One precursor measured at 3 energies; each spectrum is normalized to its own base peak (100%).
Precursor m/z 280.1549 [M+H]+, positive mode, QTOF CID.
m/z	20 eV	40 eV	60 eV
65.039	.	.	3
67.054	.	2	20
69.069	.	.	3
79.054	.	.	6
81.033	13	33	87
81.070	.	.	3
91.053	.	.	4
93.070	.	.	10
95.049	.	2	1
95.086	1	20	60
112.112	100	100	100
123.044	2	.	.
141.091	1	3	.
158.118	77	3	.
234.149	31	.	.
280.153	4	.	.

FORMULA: C15H21NO4
SMILES: O=C(CCc1ccco1)NC1(C(=O)O)CCCCCC1
